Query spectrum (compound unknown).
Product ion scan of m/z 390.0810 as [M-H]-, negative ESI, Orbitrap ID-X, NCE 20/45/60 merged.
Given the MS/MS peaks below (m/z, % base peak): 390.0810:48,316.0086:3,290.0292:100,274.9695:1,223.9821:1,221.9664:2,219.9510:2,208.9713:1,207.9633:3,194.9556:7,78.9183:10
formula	C18H22BrN3O2
smiles	C(C)(C)(C)OC(=O)N1C2CCC(C2)C1c1nc2ccc(Br)cc2[nH]1
